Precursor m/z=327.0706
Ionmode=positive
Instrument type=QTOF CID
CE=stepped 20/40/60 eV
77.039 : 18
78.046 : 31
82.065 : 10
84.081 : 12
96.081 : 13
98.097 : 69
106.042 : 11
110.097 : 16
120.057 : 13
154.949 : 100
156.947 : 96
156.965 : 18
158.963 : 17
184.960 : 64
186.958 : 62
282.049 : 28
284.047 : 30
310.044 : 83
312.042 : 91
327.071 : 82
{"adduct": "[M+H]+", "formula": "C14H19BrN2O2", "smiles": "c1c(Br)cccc1OCC(=O)N1CCC(N)CC1C"}
